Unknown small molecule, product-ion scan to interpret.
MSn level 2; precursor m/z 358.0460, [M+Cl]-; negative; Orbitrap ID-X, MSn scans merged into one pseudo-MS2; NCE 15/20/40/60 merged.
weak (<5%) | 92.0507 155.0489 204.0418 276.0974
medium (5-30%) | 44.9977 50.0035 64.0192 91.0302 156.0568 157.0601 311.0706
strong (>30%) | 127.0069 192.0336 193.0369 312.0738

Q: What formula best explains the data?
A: C16H12F3NO3
Q: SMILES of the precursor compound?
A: O=C(NCc1cccc(C(F)(F)F)c1)c1ccc2c(c1)OCO2
